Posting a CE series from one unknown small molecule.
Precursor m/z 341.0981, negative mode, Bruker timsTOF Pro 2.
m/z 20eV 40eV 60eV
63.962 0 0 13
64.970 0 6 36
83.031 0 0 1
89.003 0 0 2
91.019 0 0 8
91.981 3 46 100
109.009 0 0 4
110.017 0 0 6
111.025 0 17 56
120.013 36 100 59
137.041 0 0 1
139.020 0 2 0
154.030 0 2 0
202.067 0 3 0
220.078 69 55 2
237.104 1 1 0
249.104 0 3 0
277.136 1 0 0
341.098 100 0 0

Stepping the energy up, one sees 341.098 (C15H18FN2O4S-) lose its lead to 91.981 (CH2NO2S-).
1. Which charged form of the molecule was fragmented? [M-H]-
2. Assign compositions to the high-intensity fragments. 220.078 C12H11FNO2-; 120.013 C3H6NO2S-; 111.025 C6H4FO-; 91.981 CH2NO2S-; 64.970 HO2S-; 63.962 O2S-
3. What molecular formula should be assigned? C15H19FN2O4S
4. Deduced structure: O=C(c1cc(F)ccc1O)N1CCCC(N2CCCS2(=O)=O)C1
